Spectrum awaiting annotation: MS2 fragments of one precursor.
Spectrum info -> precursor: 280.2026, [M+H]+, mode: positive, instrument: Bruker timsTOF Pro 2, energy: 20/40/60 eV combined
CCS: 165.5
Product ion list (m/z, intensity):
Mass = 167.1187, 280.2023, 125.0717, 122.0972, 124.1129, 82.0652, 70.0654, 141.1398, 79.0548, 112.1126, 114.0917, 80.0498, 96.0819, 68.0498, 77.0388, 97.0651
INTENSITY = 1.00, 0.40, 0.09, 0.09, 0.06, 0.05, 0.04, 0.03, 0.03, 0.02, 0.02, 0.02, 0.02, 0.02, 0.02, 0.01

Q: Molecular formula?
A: C15H25N3O2
Q: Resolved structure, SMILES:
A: O=C(NCC1CCN(C2CC2)C1)NC1CC2CCC1O2
